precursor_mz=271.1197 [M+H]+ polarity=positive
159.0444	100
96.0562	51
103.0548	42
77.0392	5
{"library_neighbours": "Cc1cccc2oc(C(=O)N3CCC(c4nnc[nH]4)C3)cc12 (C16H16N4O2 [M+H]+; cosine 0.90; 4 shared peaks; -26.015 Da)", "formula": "C14H14N4O2", "diagnostic_ions": "77.0392 = phenyl", "smiles": "c12ccc(C)cc1cc(C(=O)NCCc1nnc[nH]1)o2", "instrument": "Bruker timsTOF Pro 2", "collision_energy": "40 eV", "ccs": "168.5"}
